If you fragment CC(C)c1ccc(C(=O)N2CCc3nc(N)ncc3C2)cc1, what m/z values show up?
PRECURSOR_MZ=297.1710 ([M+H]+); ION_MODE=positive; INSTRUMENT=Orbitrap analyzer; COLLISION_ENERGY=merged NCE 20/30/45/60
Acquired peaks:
65.038 3
80.049 3
81.044 10
91.054 29
92.049 4
107.060 5
110.060 5
117.069 4
119.085 2
122.071 42
132.056 2
134.071 27
137.096 6
147.080 85
297.171 100
